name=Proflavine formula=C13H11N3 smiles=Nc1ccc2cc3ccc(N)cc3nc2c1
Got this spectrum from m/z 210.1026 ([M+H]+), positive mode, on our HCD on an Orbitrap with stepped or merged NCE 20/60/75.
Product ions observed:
strong (>30%): 210.1028 [C13H12N3+]
medium (5-30%): 166.0652 167.0731 182.0841 183.0919 192.0684 [C13H8N2+] 193.0762 [C13H9N2+] 209.0951 [C13H11N3+]
weak (<5%): 139.0543 140.0496 194.0840 [C13H10N2+]
